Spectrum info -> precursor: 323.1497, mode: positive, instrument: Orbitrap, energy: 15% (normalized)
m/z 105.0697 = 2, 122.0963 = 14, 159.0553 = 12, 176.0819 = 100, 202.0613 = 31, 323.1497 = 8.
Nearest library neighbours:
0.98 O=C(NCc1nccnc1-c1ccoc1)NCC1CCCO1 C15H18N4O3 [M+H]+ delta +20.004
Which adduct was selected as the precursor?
[M+H]+
Assigned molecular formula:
C18H18N4O2
In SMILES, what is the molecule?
O=C(NCCc1ccccc1)NCc1nccnc1-c1ccoc1
